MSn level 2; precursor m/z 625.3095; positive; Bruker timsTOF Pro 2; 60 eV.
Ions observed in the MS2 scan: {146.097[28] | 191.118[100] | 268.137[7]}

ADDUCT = [2M+H]+
FORMULA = C15H24N2O3S
GROUPS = amide; sulfone; aniline nitrogen; benzene ring
SMILES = CCC(Nc1ccc(CS(=O)(=O)C(C)(C)C)cc1)C(N)=O
NAME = 2-({4-[(2-methylpropane-2-sulfonyl)methyl]phenyl}amino)butanamide
